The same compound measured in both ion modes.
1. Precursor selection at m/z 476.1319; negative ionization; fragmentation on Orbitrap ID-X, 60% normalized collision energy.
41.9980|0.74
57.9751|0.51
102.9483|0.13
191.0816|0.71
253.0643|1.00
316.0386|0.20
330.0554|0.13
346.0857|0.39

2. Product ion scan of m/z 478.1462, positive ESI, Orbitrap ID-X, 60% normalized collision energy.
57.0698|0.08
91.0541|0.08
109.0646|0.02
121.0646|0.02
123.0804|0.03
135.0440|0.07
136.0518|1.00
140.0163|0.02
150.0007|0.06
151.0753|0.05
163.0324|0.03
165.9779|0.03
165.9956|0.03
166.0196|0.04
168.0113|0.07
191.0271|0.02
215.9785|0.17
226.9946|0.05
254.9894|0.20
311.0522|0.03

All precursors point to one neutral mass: 477.1392 from 476.1319 as [M-H]-, 477.1389 from 478.1462 as [M+H]+.
1. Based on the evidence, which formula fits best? C22H27N3O5S2
2. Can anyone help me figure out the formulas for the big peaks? from the [M-H]- precursor, 253.0643 C11H13N2O3S-, 57.9751 CNS-, 41.9980 CNO-
3. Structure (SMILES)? CCCCN1C(SCC(=O)NCc2cccc(OC)c2OC)=NS(=O)(=O)c2ccccc21
